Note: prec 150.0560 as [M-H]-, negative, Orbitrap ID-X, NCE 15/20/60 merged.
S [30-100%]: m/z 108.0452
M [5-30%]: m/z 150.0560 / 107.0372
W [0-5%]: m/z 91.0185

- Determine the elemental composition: C8H9NO2
- Peak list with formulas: 108.0452 C6H6NO-, 107.0372 C6H5NO-
- Name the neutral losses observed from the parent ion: C2H2O (ketene) to 108.0452
- Hydrogen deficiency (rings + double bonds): 5
- Biosynthetic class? Alkaloids; Anthranilic acid alkaloids
- Give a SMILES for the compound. CC(=O)Nc1ccccc1O
- Which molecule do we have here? 2-Acetamidophenol
- Known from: Streptomyces xanthophaeus, Huperzia serrata
